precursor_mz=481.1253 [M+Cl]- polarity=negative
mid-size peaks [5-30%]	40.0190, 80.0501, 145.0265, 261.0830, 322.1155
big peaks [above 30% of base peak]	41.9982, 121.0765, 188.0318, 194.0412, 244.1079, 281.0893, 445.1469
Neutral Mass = 446.1566
Formula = C22H21F3N4O3
Fragments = 445.1469 C22H20F3N4O3-; 145.0265 C7H4F3-; 121.0765 C7H9N2-; 80.0501 C5H6N-; 41.9982 CNO-
Neutral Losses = ClH (hydrogen chloride) to 445.1469
Rdbe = 13
Smiles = O=C(NCc1ccco1)c1cc(C2CCN(C(=O)c3cccc(C(F)(F)F)c3)CC2)[nH]n1
Instrument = Orbitrap ID-X, MSn scans merged into one pseudo-MS2
Collision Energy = merged NCE 15/20/40/60
